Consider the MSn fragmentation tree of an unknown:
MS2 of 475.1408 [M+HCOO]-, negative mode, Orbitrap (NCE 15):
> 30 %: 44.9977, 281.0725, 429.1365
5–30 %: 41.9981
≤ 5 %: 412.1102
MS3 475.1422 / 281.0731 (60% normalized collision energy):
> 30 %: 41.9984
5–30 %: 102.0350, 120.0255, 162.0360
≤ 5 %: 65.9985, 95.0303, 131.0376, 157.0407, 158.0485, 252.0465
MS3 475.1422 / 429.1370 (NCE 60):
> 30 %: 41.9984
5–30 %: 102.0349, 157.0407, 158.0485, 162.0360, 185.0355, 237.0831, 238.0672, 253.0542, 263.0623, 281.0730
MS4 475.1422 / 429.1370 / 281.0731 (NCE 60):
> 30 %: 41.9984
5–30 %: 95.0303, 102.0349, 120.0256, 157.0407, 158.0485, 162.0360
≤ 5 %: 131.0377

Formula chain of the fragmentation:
C25H20FN4O5-, minus C9H10N2O3 gives C16H10FN2O2-
C25H20FN4O5-, minus CH2O2 gives C24H18FN4O3-, minus C8H8N2O gives C16H10FN2O2-
Molecular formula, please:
C24H19FN4O3
Annotated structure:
NC(=O)Nc1ccc(CNC(=O)c2ccccc2-c2ncc(-c3ccc(F)cc3)o2)cc1
